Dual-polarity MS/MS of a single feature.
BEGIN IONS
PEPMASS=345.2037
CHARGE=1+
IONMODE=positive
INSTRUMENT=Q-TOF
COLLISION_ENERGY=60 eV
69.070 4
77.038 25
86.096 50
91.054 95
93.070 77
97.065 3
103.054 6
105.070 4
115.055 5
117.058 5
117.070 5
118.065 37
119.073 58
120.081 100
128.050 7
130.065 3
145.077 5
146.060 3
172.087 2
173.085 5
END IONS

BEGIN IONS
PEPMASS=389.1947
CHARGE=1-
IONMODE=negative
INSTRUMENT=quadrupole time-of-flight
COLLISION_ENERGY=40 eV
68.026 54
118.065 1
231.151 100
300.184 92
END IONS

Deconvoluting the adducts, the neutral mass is 344.1964 from 345.2037 as [M+H]+; 344.1965 from 389.1947 as [M+HCOO]-.
1. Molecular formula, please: C17H24N6O2
2. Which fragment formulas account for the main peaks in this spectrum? from the [M+HCOO]- precursor, 300.184 C16H22N5O-, 231.151 C14H19N2O-, 68.026 C2H2N3-
3. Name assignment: 2-(carbamoylamino)-4-methyl-N-({4-[(1H-1,2,4-triazol-1-yl)methyl]phenyl}methyl)pentanamide
4. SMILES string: NC(=O)NC(CC(C)C)C(=O)NCc1ccc(Cn2cncn2)cc1
